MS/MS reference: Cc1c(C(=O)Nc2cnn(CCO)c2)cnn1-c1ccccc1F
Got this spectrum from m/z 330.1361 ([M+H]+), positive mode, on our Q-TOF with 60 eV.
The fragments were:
95.0293 26
128.0499 30
134.0406 31
136.0561 80
148.0559 29
151.0672 23
155.0605 24
203.0620 100
Collision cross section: 186.3
